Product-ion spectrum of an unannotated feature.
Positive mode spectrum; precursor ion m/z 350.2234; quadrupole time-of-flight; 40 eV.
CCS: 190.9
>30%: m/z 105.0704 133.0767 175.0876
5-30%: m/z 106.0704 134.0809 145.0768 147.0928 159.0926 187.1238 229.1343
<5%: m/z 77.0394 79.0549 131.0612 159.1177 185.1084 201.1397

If [M+H]+ is correct, the neutral compound is 350.2234 - 1.0073 = 349.2161 Da.
A 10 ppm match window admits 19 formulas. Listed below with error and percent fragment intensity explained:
C19H28FN3O2 -1.2 ppm, 96%
C22H27N3O +2.0 ppm, 96%
C19H31N3OS -7.6 ppm, 96%
Tied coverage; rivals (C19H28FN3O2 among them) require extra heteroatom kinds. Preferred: C22H27N3O, +2.0 ppm, RDBE 11.
Major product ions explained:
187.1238 C12H15N2+, loss of C10H13NO
175.0876 C10H11N2O+, loss of C12H17N
159.0926 C10H11N2+, loss of C12H17NO
147.0928 C9H11N2+, loss of C13H17NO
145.0768 C9H9N2+, loss of C13H19NO
133.0767 C8H9N2+, loss of C14H19NO
105.0704 C8H9+, loss of C14H19N3O
Final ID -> Cc1cccc(CNC(=O)C2C3CCC2(c2ccnn2C2CCC2)C3)c1 | C22H27N3O
